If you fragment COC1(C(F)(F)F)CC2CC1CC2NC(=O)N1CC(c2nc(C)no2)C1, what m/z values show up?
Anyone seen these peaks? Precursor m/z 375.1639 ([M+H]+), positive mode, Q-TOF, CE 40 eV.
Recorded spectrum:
82.0297=2.1
111.0560=100.0
140.0821=11.2
141.0516=8.3
161.0577=20.8
163.0735=2.7
